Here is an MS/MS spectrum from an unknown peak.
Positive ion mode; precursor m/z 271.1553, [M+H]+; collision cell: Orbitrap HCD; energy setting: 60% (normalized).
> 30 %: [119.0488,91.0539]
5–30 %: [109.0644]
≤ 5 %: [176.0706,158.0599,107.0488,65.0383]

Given [M+H]+, one obtains M = 271.1553 - 1.0073 = 270.1480 Da.
5 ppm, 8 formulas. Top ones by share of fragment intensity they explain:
C15H18N4O -0.1 ppm, 99%
C12H19FN4O2 -4.4 ppm, 96%
C14H22O5 +4.8 ppm, 66%
The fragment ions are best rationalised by C15H18N4O (delta -0.1 ppm, RDBE 9).
How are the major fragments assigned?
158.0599 C10H8NO+, loss of C5H11N3
119.0488 C8H7O+, loss of C7H12N4
107.0488 C7H7O+, loss of C8H12N4
91.0539 C7H7+, loss of C8H12N4O
Putative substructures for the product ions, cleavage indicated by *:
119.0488 *C(=O)c1ccccc1C
107.0488 *C(=O)c1ccccc1*
91.0539 *c1ccccc1C
Annotation: c1cccc(C)c1C(=O)N1CCC(c2n[nH]c(C)n2)C1, C15H18N4O
